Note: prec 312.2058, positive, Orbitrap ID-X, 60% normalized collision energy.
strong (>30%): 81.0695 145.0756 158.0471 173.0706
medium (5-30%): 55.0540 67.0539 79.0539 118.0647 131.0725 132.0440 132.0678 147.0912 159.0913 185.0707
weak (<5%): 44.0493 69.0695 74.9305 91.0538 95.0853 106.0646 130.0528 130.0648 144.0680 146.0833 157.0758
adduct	[M+H]+
neutral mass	311.1998
fragments	173.0706 C10H9N2O+, 158.0471 C9H6N2O+, 145.0756 C9H9N2+, 81.0695 C6H9+, 67.0539 C5H7+
formula	C19H25N3O
groups	urea; benzene ring; indole
smiles	Cn1ccc2ccc(NC(=O)N3CC4CCCCCCC43)cc21
